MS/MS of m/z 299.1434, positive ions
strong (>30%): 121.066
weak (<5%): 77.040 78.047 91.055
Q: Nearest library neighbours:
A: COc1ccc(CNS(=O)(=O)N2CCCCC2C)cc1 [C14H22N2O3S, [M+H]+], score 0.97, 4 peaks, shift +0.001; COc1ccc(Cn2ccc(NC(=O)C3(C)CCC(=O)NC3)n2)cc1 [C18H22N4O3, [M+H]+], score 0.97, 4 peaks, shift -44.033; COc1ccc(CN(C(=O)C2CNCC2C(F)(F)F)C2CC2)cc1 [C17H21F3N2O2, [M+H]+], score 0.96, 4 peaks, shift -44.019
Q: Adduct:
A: [M+H]+
Q: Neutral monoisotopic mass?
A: 298.1351
Q: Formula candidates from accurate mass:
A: C14H22N2O3S (+3.4 ppm), C13H24ClFO4 (+4.7 ppm), C11H18N6O4 (-9.5 ppm); 31 CHNOPSFCl formulas within 10 ppm
Q: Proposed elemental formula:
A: C14H22N2O3S
Q: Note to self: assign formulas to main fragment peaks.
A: 121.066 C8H9O+, 91.055 C7H7+
Q: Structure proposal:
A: COc1ccc(CNS(=O)(=O)N2CCCC(C)C2)cc1
Q: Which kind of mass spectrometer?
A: Bruker timsTOF Pro 2
Q: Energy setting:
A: 40 eV
Q: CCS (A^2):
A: 159.4
